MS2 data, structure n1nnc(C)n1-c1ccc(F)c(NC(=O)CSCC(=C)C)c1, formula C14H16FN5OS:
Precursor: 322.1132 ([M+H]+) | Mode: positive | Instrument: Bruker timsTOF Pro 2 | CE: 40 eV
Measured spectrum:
166.078 (100), 165.070 (87), 223.034 (51), 125.051 (32), 146.071 (30), 176.062 (29), 151.063 (28), 204.057 (26), 150.059 (26), 175.033 (20), 195.039 (18), 98.040 (15), 149.052 (15), 178.078 (14), 164.063 (14), 177.046 (14)
Ion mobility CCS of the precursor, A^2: 180.3
